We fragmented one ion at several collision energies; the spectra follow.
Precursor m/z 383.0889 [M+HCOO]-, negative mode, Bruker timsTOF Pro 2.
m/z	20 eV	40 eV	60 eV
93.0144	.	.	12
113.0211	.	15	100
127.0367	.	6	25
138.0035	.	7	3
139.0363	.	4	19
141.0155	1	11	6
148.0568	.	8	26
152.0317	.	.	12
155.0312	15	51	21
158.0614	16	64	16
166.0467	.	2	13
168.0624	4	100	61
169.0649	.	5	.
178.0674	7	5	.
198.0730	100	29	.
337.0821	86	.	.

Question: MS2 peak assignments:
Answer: 337.0821 C16H15F2N2O2S-; 168.0624 C9H8F2N-; 166.0467 C9H6F2N-; 158.0614 C10H8NO-; 155.0312 C8H5F2O-; 152.0317 C8H4F2N-; 148.0568 C9H7FN-; 141.0155 C7H3F2O-
Question: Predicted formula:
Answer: C16H16F2N2O2S
Question: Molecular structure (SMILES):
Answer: O=C(NCc1ccsc1)N1CCOC(c2ccc(F)c(F)c2)C1
